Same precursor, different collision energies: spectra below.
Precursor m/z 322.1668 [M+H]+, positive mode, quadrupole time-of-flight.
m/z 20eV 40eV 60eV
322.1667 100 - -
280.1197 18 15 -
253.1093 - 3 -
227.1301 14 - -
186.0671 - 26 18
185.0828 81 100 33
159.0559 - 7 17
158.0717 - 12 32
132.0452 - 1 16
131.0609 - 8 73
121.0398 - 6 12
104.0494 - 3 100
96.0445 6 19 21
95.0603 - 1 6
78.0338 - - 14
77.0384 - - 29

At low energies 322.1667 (C18H20N5O+) dominates the spectrum; 104.0494 (C7H6N+) does so at high energies.
{"fragments": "280.1197 C15H14N5O+, 227.1301 C13H15N4+, 186.0671 C10H8N3O+, 185.0828 C10H9N4+, 158.0717 C9H8N3+, 132.0452 C8H6NO+, 131.0609 C8H7N2+, 121.0398 C6H5N2O+", "formula": "C18H19N5O", "smiles": "Cc1cc(C(=O)N(c2cccnc2)C(C)C)ccc1-n1cncn1"}
